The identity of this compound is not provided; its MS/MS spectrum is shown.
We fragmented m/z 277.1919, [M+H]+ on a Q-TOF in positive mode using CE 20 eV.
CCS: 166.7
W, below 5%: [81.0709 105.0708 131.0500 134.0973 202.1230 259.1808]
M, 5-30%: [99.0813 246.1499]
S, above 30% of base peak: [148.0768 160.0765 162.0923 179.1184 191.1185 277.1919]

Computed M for [M+H]+: 277.1919 - 1.0073 = 276.1846
How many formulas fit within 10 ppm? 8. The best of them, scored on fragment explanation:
C13H25FN2O3 -1.1 ppm, 4%
C16H24N2O2 +3.1 ppm, 99%
C11H25ClN6 +6.2 ppm, 95%
C9H21FN8O +8.6 ppm, 85%
Peak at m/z 99.0813: consistent with C6H11O+ from C16H24N2O2, impossible for C11H25ClN6.
Most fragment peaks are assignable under C16H24N2O2, so it is kept (+3.1 ppm, RDBE 6).
With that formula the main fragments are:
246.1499 C15H20NO2+, loss of methylamine (CH5N)
191.1185 C11H15N2O+, loss of C5H10O
179.1184 C10H15N2O+, loss of C6H10O
162.0923 C10H12NO+, loss of C6H13NO
160.0765 C10H10NO+, loss of C6H15NO
148.0768 C9H10NO+, loss of C7H15NO
99.0813 C6H11O+, loss of C10H14N2O
The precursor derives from N-methyl-3-{2-[(3-methyloxan-4-yl)amino]ethyl}benzamide (C16H24N2O2), SMILES C1OCCC(NCCc2cccc(C(=O)NC)c2)C1C.
